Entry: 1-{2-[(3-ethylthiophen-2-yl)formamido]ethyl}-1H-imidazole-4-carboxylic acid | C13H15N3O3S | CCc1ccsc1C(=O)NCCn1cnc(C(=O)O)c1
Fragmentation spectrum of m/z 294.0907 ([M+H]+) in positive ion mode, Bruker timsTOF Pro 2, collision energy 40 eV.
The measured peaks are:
Product m/z	77.0389	97.0110	111.0269	139.0220	167.0410	182.0642
RelativeIntensity	2	5	11	100	2	59
